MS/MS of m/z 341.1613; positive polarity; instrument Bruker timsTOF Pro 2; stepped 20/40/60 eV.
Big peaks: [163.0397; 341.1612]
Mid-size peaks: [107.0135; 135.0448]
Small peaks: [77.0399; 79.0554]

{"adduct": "[M+H]+", "formula": "C18H20N4O3", "precursor_ion": "C18H21N4O3+", "smiles": "O=C(c1ccc2c(c1)OCCO2)N1CCC(Nc2cccnn2)CC1"}
